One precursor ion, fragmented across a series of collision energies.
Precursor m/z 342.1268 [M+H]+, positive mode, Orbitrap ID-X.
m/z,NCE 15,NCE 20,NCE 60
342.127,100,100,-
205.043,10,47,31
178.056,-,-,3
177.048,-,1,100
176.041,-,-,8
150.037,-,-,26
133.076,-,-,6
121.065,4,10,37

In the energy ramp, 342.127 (C18H20N3O2S+) starts as the base peak and 177.048 (C9H9N2S+) ends as it.
fragments	205.043 C10H9N2OS+, 177.048 C9H9N2S+, 121.065 C8H9O+
formula	C18H19N3O2S
smiles	COc1ccc(CNC(=O)c2sc3nc(C)cc(C)c3c2N)cc1
